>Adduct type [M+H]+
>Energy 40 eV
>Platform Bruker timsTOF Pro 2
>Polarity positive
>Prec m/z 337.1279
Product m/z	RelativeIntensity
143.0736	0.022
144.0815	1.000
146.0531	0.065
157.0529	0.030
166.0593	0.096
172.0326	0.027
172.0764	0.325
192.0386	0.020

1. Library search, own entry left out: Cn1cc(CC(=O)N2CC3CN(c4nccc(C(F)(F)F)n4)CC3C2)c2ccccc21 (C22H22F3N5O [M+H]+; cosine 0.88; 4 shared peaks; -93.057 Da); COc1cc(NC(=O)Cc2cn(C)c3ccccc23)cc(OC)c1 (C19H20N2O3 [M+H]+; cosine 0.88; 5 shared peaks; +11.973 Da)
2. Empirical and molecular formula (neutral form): C16H15F3N4O
3. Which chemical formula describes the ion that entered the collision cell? C16H16F3N4O+
4. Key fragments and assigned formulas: 172.0764 C11H10NO+, 166.0593 C5H7F3N3+
5. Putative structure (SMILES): Cc1c(C(F)(F)F)n[nH]c1NC(=O)Cc1c[nH]c2cccc(C)c12
